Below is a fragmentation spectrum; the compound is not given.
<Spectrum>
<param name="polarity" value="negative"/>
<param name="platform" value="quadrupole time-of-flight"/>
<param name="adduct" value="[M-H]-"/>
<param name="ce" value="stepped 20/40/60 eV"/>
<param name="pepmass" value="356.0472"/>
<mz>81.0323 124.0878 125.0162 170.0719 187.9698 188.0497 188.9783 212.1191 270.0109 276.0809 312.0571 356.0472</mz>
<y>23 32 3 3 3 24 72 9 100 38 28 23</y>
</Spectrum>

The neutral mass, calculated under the [M-H]- assumption, is 356.0472 + 1.0073 = 357.0545 Da.
Only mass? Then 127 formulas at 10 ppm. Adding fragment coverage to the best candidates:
C11H18F2N3O2PS2 -0.4 ppm, 99%
C9H17Cl2N7O2S +0.9 ppm, 97%
C13H16N3O5PS -1.0 ppm, 100%
C14H16ClN3O4S -1.5 ppm, 100%
On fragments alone C14H16ClN3O4S and C13H16N3O5PS are a draw. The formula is C14H16ClN3O4S (-1.5 ppm, RDBE 8).
Working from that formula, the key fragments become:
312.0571 C13H15ClN3O2S-, loss of carbon dioxide (CO2)
276.0809 C13H14N3O2S-, loss of CHClO2
270.0109 C10H9ClN3O2S-, loss of C4H6O2
188.9783 C7H6ClO2S-, loss of C7H9N3O2
188.0497 C6H10N3O2S-, loss of C8H5ClO2
124.0878 C6H10N3-, loss of C8H5ClO4S
Possible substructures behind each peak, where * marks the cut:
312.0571 *c1cc(S(=O)(=O)Nc2ccn(C(C)C)n2)cc(Cl)c1C
276.0809 *c1cc(S(=O)(=O)Nc2ccn(C(C)C)n2)cc(*)c1C
270.0109 *c1cc(S(=O)(=O)Nc2ccn(*)n2)cc(Cl)c1C
188.9783 *c1cc(S(*)(=O)=O)cc(Cl)c1C
The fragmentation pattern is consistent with OC(=O)c1cc(S(=O)(=O)Nc2ccn(C(C)C)n2)cc(Cl)c1C, formula C14H16ClN3O4S.
